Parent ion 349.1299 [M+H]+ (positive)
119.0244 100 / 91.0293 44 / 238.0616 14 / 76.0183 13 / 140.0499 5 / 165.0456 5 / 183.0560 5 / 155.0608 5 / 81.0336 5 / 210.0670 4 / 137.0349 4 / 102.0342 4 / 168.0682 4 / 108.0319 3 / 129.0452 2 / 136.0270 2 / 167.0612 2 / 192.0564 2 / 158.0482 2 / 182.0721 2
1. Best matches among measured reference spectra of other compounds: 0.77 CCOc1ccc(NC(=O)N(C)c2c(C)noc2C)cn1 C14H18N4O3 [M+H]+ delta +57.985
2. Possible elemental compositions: C16H25FO3S2 (-0.8 ppm), C19H16N4O3 (+1.1 ppm), C14H17ClN8O (+3.6 ppm), C19H16F4N2 (-6.7 ppm), C17H23F3S2 (+9.5 ppm); 89 CHNOPSFCl formulas within 10 ppm
3. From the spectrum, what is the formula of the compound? C19H16N4O3
4. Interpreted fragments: 238.0616 C13H8N3O2+; 183.0560 C11H7N2O+; 165.0456 C11H5N2+; 155.0608 C10H7N2+; 140.0499 C10H6N+; 119.0244 C6H3N2O+; 91.0293 C5H3N2+; 76.0183 C5H2N+
5. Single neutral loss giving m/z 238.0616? C6H9NO
6. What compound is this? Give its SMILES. CN(Cc1ccco1)C(=O)Nc1ccc(Oc2cccc(C#N)c2)nc1
7. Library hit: 1-[6-(3-cyanophenoxy)pyridin-3-yl]-3-[(furan-2-yl)methyl]-3-methylurea
8. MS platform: Bruker timsTOF Pro 2
9. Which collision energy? 60 eV
10. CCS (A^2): 191.9
